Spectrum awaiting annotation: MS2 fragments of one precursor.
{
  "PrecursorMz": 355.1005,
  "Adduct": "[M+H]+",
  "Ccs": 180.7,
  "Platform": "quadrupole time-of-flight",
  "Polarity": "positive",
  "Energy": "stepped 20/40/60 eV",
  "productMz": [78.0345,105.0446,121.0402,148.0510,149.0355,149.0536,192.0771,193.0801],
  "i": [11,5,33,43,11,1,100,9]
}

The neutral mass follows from [M+H]+ as 355.1005 - 1.0073 = 354.0932 Da.
Mass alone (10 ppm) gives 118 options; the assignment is C15H13F3N4O3, error -2.1 ppm, RDBE 10.
Main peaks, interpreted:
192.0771 C9H10N3O2+, loss of C6H4F3NO
148.0510 C7H6N3O+, loss of C8H8F3NO2
105.0446 C6H5N2+, loss of C9H9F3N2O3
Verdict: N2-(2-{[5-(trifluoromethyl)pyridin-2-yl]oxy}ethyl)pyridine-2,5-dicarboxamide, formula C15H13F3N4O3, SMILES NC(=O)c1ccc(C(=O)NCCOc2ccc(C(F)(F)F)cn2)nc1.
